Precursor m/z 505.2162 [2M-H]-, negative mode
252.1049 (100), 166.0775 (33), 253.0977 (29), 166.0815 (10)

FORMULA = C13H16FNO3
SMILES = CCc1ccc(F)cc1C(=O)NC(C)CC(=O)O
INSTRUMENT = Bruker timsTOF Pro 2
COLLISION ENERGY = 40 eV
CCS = 204.3
